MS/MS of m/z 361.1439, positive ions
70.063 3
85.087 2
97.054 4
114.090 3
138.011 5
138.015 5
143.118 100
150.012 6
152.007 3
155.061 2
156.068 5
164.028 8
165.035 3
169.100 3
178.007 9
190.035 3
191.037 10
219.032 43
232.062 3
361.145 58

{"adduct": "[M+H]+", "neutral_mass": "360.1353", "candidate_formulas": "C21H22F2OS (+1.9 ppm), C12H23ClF2N4O4 (-2.7 ppm), C18H21ClN4O2 (+3.7 ppm), C18H29ClOS2 (+5.0 ppm); 90 CHNOPSFCl formulas within 10 ppm", "formula": "C18H21ClN4O2", "fragments": "219.032 C11H8ClN2O+; 191.037 C10H8ClN2+; 143.118 C7H15N2O+", "smiles": "Cc1[nH]c(-c2cccc(Cl)c2)nc1C(=O)N1CC2OCCN(C)C2C1", "instrument": "Bruker timsTOF Pro 2", "collision_energy": "20/40/60 eV combined", "ccs": "198.3"}
